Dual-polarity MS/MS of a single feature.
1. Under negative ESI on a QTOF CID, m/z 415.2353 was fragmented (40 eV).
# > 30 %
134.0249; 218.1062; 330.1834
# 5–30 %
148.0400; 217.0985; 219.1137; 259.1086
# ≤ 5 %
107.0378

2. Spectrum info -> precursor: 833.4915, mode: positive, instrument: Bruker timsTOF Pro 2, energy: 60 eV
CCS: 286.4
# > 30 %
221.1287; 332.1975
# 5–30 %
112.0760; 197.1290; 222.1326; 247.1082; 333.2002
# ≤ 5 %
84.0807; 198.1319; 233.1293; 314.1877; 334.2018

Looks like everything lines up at 416.2426 from 415.2353 as [M-H]-, 416.2421 from 833.4915 as [2M+H]+ neutral.
Identify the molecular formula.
C22H32N4O4
Major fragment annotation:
from the [M-H]- precursor, 330.1834 C18H24N3O3-; 259.1086 C14H15N2O3-; 219.1137 C12H15N2O2-; 218.1062 C12H14N2O2-; 134.0249 C7H4NO2-
SMILES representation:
CC(C)NC(=O)N1CCCC(C(=O)Nc2cccc(OCC(=O)N3CCCC3)c2)C1
